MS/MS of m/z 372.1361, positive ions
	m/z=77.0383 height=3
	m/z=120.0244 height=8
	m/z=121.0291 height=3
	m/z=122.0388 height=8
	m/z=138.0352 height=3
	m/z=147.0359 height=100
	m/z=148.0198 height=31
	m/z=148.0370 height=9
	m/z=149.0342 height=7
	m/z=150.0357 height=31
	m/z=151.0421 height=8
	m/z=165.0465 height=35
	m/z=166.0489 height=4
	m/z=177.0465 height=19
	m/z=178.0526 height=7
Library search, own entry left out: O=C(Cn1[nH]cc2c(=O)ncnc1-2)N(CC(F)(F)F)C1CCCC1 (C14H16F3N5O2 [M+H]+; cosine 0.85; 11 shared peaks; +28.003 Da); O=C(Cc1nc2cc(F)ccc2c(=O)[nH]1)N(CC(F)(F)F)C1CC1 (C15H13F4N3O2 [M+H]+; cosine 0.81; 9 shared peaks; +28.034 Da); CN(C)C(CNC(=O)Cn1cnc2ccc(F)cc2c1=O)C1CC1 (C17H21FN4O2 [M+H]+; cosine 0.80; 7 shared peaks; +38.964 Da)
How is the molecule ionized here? [M+H]+
Which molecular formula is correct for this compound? C19H18FN3O4
Identify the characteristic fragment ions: 77.0383 = phenyl
Unsaturation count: 12
Functional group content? amide, methoxy, benzene ring, pyrimidine, aryl fluoride
Connectivity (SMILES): COc1ccccc1OCCNC(=O)Cn1cnc2cc(F)ccc2c1=O
MS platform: Bruker timsTOF Pro 2
Energy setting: 60 eV
Collision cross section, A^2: 181.3
